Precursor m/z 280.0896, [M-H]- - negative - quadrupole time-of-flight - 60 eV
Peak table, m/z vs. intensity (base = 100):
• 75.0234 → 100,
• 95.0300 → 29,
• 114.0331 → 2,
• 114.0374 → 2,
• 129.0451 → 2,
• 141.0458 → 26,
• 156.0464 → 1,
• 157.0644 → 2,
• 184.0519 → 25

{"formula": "C16H12FN3O", "smiles": "O=C(Nc1ccc(-c2cc[nH]n2)cc1)c1cccc(F)c1", "name": "3-fluoro-N-[4-(1H-pyrazol-3-yl)phenyl]benzamide"}
